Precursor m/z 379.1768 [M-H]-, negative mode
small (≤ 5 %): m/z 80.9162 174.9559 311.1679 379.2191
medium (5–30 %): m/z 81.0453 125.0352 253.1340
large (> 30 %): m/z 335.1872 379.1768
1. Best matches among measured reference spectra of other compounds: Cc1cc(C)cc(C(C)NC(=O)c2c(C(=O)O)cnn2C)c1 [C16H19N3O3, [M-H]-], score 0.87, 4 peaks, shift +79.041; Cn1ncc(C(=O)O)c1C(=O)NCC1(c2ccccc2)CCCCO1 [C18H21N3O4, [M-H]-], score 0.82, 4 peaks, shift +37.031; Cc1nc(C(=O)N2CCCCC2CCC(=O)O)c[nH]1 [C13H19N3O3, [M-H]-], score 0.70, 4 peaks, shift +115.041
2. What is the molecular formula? C21H24N4O3
3. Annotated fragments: 335.1872 C20H23N4O-; 125.0352 C5H5N2O2-; 81.0453 C4H5N2-
4. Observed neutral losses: CO2 (carbon dioxide) to 335.1872
5. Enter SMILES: Cc1cc(C)c2cc(C(=O)N3CCC(n4ncc(C(=O)O)c4C)CC3)[nH]c2c1
6. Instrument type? Orbitrap ID-X
7. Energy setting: 20% (normalized)
